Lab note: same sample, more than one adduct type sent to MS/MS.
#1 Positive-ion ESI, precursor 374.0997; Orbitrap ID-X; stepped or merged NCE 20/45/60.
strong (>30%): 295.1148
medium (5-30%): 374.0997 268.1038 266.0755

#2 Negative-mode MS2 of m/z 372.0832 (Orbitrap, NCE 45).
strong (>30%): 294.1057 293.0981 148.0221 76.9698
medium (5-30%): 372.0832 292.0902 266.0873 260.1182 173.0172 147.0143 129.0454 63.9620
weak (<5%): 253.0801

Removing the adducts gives 373.0924 from 374.0997 as [M+H]+, 373.0905 from 372.0832 as [M-H]-.
Question: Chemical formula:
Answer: C18H19N3O2S2
Question: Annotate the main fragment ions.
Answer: from the [M-H]- precursor, 294.1057 C17H16N3S-; 293.0981 C17H15N3S-; 292.0902 C17H14N3S-; 173.0172 C9H5N2S-; 76.9698 CHO2S-
Question: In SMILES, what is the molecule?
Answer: CCCc1cc(-c2nc(-c3ccc(NS(C)(=O)=O)cc3)cs2)ccn1
